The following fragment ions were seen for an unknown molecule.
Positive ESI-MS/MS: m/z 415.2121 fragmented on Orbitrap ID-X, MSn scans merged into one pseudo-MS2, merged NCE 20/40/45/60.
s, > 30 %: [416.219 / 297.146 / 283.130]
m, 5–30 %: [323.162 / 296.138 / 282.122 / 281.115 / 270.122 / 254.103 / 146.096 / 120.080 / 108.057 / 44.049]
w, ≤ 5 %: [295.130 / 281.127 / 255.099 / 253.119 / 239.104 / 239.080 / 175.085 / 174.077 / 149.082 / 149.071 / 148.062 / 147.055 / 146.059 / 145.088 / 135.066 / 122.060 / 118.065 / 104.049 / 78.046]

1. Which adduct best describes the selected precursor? [M]+
2. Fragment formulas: 323.162 C17H19N6O+, 297.146 C15H17N6O+, 296.138 C15H16N6O+, 283.130 C14H15N6O+, 282.122 C14H14N6O+, 254.103 C13H12N5O+, 108.057 C7H8O+, 44.049 C2H6N+
3. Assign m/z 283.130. C14H15N6O+
4. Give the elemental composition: C23H25N7O
5. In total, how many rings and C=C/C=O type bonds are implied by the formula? 15
6. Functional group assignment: methoxy, aniline nitrogen, benzene ring, piperazine, pyrazole, pyrimidine
7. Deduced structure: COc1ccc(Nc2nc(N3CCN(c4ccccc4)CC3)c3cnn(C)c3n2)cc1
